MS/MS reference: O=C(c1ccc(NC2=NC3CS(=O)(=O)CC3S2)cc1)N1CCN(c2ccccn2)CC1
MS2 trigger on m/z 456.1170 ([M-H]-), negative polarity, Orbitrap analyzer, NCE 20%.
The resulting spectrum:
+++ (30-100%): 307.1555,456.1165
++ (5-30%): 57.9751,78.9853
